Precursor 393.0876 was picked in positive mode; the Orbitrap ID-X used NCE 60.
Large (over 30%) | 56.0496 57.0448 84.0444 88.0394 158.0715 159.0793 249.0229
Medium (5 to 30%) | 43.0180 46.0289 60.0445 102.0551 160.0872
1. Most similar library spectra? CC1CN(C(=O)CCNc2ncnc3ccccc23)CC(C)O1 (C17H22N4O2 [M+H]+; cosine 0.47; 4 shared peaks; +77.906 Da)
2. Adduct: [M+H]+
3. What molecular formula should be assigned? C16H14ClFN6O3
4. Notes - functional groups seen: carboxylic acid; primary amine; benzene ring; pyridine; aryl fluoride; aryl chloride
5. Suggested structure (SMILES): NC(CC(=O)O)Cn1nnc(-c2ccc(Oc3ncc(Cl)cc3F)cc2)n1
